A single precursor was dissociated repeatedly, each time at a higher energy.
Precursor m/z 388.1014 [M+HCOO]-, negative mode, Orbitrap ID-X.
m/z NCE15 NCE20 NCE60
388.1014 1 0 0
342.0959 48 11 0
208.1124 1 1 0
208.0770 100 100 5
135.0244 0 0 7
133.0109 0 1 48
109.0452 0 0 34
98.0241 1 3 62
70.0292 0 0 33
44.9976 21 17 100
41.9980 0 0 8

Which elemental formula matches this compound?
C19H18FNO2S
Candidate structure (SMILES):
CC(O)(CNC(=O)Cc1ccc(F)cc1)c1cc2ccccc2s1
